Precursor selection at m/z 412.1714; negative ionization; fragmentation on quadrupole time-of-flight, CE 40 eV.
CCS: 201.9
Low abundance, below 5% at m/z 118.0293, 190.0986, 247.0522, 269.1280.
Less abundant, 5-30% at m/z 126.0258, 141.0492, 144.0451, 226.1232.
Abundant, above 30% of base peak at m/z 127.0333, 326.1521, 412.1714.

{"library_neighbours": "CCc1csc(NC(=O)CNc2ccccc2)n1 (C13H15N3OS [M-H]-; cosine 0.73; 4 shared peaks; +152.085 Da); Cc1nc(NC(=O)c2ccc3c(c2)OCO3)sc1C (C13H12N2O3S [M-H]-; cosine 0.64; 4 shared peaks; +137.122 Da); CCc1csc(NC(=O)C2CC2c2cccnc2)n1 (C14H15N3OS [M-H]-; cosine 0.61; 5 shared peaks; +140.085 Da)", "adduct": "[M-H]-", "neutral_mass": "413.1773", "formula": "C22H27N3O3S", "fragments": "141.0492 C6H9N2S-; 127.0333 C5H7N2S-; 126.0258 C5H6N2S-", "smiles": "COc1ccccc1C(=O)N1C(C(=O)Nc2nc(C)c(C)s2)CC2CCCCC21", "name": "N-(4,5-dimethyl-1,3-thiazol-2-yl)-1-(2-methoxybenzoyl)-octahydro-1H-indole-2-carboxamide"}
